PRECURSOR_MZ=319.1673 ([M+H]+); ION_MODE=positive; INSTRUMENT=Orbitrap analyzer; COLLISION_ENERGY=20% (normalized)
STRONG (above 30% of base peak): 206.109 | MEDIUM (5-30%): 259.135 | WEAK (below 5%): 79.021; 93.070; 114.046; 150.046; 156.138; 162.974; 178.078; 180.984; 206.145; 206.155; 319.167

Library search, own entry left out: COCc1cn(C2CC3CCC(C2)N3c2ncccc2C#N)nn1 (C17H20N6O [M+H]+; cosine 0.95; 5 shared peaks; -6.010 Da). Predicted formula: C15H19FN6O. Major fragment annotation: 206.109 C11H13FN3+. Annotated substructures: methoxy; piperidine; pyrrolidine; pyrimidine; aryl fluoride. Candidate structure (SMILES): COCc1cn(C2CC3CCC(C2)N3c2ncc(F)cn2)nn1.
